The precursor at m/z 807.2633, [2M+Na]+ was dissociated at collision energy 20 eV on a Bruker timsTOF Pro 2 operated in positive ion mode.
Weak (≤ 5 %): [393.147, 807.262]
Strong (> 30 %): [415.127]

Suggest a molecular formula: C22H20N2O5
Formula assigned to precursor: C44H40N4NaO10+
